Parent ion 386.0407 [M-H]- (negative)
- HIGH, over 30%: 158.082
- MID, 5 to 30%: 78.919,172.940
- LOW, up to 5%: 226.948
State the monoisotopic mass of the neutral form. 387.0481. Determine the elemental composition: C16H19BrFNO4. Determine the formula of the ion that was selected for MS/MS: C16H18BrFNO4-. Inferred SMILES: c1(CCC(=O)N(CC(=O)O)C2CCOCC2)ccc(Br)cc1F. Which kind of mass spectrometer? Bruker timsTOF Pro 2. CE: 40 eV. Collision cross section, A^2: 260.7.
